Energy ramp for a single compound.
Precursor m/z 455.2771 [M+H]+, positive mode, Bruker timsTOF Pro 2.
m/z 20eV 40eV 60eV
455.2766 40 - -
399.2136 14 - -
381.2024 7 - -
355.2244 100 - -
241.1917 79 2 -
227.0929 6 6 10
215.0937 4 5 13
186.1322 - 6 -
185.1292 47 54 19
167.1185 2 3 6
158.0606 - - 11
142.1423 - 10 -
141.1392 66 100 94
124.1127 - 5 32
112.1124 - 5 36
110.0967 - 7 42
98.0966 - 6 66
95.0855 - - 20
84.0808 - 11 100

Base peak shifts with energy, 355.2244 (C19H27N6O+) first, then 84.0808 (C5H10N+) at the top of the ramp.
{"fragments": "399.2136 C20H27N6O3+, 355.2244 C19H27N6O+, 241.1917 C13H25N2O2+, 215.0937 C11H11N4O+, 185.1292 C9H17N2O2+, 141.1392 C8H17N2+, 124.1127 C8H14N+, 112.1124 C7H14N+", "formula": "C24H34N6O3", "smiles": "Cc1ccc2c(c1)c(=O)n(C)c1nnc(CN3CCCCC3C(C)NC(=O)OC(C)(C)C)n21"}
